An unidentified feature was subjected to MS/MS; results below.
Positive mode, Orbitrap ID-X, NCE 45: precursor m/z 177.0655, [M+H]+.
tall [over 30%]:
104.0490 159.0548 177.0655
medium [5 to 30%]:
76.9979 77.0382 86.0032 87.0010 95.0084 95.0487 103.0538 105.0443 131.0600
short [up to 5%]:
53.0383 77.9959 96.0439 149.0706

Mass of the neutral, [M+H]+ basis: 177.0655 - 1.0073 = 176.0582 Da
The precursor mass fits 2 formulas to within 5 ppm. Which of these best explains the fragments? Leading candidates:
C9H8N2O2 -2.0 ppm, 85%
C4H9ClN6 +2.8 ppm, 1%
With C9H8N2O2, the peak at m/z 159.0548 becomes C9H7N2O+; with C4H9ClN6 it stays unassigned.
Preferred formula C9H8N2O2 -- -2.0 ppm, RDBE 7, strongest fragment support.
The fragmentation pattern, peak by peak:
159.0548 C9H7N2O+, loss of water (H2O)
131.0600 C8H7N2+, loss of formic acid (or H2O + CO) (CH2O2)
77.0382 C6H5+, loss of C3H4N2O2; phenyl
Substructure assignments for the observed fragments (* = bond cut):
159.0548 *C(=O)c1n[nH]c2ccc(C)cc12
131.0600 *c1n[nH]c2ccc(C)cc12
Match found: C9H8N2O2 / Cc1ccc2[nH]nc(C(=O)O)c2c1
